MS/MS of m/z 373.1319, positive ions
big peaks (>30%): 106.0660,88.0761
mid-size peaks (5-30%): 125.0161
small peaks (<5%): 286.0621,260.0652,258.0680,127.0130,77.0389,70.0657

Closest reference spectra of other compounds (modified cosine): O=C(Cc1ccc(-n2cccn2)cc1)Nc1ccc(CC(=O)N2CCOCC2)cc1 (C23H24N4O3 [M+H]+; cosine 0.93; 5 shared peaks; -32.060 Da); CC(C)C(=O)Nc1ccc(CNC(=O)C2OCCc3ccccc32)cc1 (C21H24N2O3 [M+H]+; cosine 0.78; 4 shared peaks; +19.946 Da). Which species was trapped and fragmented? [M+H]+. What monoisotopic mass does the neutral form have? 372.1241. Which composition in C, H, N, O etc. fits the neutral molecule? C20H21ClN2O3. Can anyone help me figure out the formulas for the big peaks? 258.0680 C15H13ClNO+; 125.0161 C7H6Cl+; 106.0660 C7H8N+; 88.0761 C4H10NO+. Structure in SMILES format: O=C(Cc1ccccc1Cl)Nc1ccc(CC(=O)N2CCOCC2)cc1. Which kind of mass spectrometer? Bruker timsTOF Pro 2. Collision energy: 40 eV. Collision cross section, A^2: 198.3.
